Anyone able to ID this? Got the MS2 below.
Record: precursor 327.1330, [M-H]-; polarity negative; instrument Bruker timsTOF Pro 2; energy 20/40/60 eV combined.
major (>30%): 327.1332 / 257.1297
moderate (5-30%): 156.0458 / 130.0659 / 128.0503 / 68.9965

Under [M-H]-, neutral M equals 327.1330 + 1.0073 = 328.1403 Da.
Formula: C16H19F3N2O2, +1.3 ppm, RDBE 7 (one of 50 candidates at 10 ppm).
Fragments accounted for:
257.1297 C15H17N2O2-, loss of CHF3
156.0458 C10H6NO-, loss of C6H12F3NO
130.0659 C9H8N-, loss of C7H10F3NO2
128.0503 C9H6N-, loss of C7H12F3NO2
68.9965 CF3-, loss of C15H18N2O2
The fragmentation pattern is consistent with O=C(NC1(C(F)(F)F)CCc2ccccc21)N1CCCC1CO, formula C16H19F3N2O2.
